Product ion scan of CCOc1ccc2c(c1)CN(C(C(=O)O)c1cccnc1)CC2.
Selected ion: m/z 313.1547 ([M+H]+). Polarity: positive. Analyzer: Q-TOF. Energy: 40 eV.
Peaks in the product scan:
108.045	100
119.061	48
120.058	52
121.065	56
136.040	52
148.076	65
148.089	83
176.108	76
